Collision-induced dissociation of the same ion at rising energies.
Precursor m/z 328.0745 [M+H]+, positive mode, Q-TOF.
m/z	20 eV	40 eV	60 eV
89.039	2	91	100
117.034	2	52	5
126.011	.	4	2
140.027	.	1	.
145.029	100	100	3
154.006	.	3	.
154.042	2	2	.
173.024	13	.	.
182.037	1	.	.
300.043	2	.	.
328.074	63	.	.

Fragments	173.024 C10H5O3+; 145.029 C9H5O2+; 117.034 C8H5O+
Formula	C18H14ClNO3
Smiles	CCN(C(=O)c1cc2ccccc2c(=O)o1)c1ccccc1Cl
